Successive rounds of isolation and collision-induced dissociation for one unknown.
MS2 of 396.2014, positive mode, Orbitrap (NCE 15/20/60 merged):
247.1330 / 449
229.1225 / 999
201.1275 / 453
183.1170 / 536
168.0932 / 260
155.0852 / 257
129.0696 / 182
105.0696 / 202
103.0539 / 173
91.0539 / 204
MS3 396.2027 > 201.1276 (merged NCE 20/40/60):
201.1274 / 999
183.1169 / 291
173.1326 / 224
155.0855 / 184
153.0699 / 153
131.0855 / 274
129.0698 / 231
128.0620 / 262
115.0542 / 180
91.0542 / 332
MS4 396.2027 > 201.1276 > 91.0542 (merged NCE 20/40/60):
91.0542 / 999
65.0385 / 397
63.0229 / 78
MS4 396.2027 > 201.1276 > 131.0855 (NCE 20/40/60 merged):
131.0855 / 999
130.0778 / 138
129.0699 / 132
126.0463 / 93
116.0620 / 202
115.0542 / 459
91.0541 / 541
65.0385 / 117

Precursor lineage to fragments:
C20H30NO7+ -(C6H13NO6)-> C14H17O+
What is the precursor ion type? [M+NH4]+
What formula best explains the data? C20H26O7
Any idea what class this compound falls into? Prenol lipids / Terpene lactones
Tentative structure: C(O)(CO)C(=C)C(=O)OC1CC(C)=CCCC(CO)=CC2OC(=O)C(=C)C21
Name: cnicin
